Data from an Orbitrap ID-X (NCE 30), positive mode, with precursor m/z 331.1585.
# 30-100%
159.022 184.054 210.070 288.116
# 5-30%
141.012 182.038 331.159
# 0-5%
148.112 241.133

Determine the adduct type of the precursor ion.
[M+H]+
Provide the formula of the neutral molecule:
C17H22N4OS
Fragmentation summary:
288.116 C15H18N3OS+, 210.070 C9H12N3OS+, 184.054 C7H10N3OS+
Structure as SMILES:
CNc1nc(C(=O)N2CCN(c3cccc(C)c3C)CC2)cs1
